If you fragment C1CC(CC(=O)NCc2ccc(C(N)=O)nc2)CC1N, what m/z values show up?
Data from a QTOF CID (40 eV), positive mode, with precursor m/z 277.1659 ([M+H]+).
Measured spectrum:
107.061 100 C6H7N2+
135.056 75 C7H7N2O+
81.070 53 C6H9+
215.119 48 C13H15N2O+
92.050 39 C6H6N+
156.081 20
108.045 18 C6H6NO+
149.072 17 C8H9N2O+
157.088 14
67.055 13 C5H7+
84.082 13 C5H10N+
79.055 11 C6H7+
Ion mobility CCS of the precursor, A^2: 157.8
